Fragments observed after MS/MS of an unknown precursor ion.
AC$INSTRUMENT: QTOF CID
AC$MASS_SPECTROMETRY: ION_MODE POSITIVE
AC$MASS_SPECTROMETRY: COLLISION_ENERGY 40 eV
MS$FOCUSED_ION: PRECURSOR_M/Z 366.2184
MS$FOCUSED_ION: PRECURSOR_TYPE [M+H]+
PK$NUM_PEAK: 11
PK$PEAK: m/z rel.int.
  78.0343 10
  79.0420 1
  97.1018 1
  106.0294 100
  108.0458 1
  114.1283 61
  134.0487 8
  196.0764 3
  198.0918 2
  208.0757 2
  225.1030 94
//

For [M+H]+ the neutral molecule weighs 366.2184 - 1.0073 = 365.2111.
Tolerance 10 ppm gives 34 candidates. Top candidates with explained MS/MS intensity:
C22H27N3O2 +2.2 ppm, 100%
C17H28ClN7 +4.5 ppm, 99%
C15H24FN9O +6.4 ppm, 66%
On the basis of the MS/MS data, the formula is C22H27N3O2 (+2.2 ppm; 11 rings and double bonds).
Fragment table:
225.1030 C14H13N2O+, loss of C8H15NO
134.0487 C7H6N2O+, loss of C15H22NO
114.1283 C7H16N+, loss of C15H12N2O2
106.0294 C6H4NO+, loss of C16H24N2O
78.0343 C5H4N+, loss of C17H24N2O2
Match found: C22H27N3O2 / O=C(NC(Cc1ccccc1)C(=O)N1CCCCCCC1)c1cccnc1
